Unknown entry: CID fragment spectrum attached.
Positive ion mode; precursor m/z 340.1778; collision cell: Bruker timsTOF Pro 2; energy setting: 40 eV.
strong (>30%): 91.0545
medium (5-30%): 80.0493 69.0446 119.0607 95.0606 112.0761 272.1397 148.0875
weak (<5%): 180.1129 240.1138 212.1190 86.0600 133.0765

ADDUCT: [M+H]+
FORMULA: C18H21N5O2
SMILES: COC1CC(c2ncc[nH]2)N(Cc2nc(Cc3ccccc3)no2)C1
